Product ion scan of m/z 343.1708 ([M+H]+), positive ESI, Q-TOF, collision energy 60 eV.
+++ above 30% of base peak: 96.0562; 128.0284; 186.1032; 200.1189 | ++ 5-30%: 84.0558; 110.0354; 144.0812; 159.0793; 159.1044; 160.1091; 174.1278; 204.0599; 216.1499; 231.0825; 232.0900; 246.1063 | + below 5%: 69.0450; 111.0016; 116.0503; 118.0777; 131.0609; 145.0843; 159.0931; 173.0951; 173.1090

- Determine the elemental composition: C17H22N6S
- Major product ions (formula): 246.1063 C13H16N3S+; 232.0900 C12H14N3S+; 216.1499 C13H18N3+; 204.0599 C10H10N3S+; 200.1189 C12H14N3+; 128.0284 C4H6N3S+; 96.0562 C4H6N3+; 84.0558 C3H6N3+
- Annotated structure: Cn1ncnc1CSc1nnc(-c2ccc(C(C)(C)C)cc2)n1C
